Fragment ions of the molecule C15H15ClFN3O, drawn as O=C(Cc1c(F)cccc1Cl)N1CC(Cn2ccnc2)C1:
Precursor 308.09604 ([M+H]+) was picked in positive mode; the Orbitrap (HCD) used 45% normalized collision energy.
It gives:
69.04433 ; intensité 15 | 70.06473 ; intensité 100 | 81.04433 ; intensité 9 | 106.05222 ; intensité 3 | 107.05993 ; intensité 3 | 109.07558 ; intensité 23 | 119.06007 ; intensité 3 | 121.07556 ; intensité 29 | 138.10226 ; intensité 7 | 139.08618 ; intensité 12 | 143.00545 ; intensité 65 | 308.09613 ; intensité 5
